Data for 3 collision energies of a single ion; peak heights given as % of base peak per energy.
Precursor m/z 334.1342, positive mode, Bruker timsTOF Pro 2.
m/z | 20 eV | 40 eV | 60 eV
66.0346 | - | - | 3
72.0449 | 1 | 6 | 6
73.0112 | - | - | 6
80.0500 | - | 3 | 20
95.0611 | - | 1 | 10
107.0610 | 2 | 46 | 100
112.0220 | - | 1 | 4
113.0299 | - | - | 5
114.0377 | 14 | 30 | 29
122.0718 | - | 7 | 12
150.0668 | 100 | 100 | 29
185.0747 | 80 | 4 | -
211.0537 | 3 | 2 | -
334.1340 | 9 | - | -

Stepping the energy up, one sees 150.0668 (C7H8N3O+) lose its lead to 107.0610 (C6H7N2+).
Adduct	[M+H]+
Fragments	185.0747 C8H13N2OS+, 150.0668 C7H8N3O+, 122.0718 C6H8N3+, 114.0377 C5H8NS+, 107.0610 C6H7N2+, 95.0611 C5H7N2+, 80.0500 C5H6N+
Formula	C15H19N5O2S
Smiles	Cc1csc(C2CN(C(=O)NCc3ccnc(C)n3)CCO2)n1
Name	2-(4-methyl-1,3-thiazol-2-yl)-N-[(2-methylpyrimidin-4-yl)methyl]morpholine-4-carboxamide
